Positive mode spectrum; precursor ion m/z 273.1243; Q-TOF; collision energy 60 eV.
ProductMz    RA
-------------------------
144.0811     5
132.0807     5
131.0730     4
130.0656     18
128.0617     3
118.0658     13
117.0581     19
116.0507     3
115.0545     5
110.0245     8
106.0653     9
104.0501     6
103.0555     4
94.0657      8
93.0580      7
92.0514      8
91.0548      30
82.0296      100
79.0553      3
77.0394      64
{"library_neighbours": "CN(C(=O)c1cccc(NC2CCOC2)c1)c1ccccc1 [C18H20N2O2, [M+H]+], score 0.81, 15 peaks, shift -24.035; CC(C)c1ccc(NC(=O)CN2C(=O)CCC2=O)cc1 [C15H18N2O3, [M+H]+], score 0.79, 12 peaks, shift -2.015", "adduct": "[M+H]+", "candidate_formulas": "C14H21ClO3 (-3.3 ppm), C15H16N2O3 (+3.4 ppm), C10H22FO5P (-6.9 ppm), C8H13FN8O2 (+9.1 ppm), C10H14F2N6O (-9.9 ppm); 28 CHNOPSFCl formulas within 10 ppm", "formula": "C15H16N2O3", "fragments": "130.0656 C9H8N+; 118.0658 C8H8N+; 117.0581 C8H7N+; 106.0653 C7H8N+; 94.0657 C6H8N+; 92.0514 C6H6N+; 82.0296 C4H4NO+; 77.0394 C6H5+", "smiles": "Cc1cc(C(=O)N(c2ccccc2)C2CCOC2)on1", "name": "3-methyl-N-(oxolan-3-yl)-N-phenyl-1,2-oxazole-5-carboxamide"}
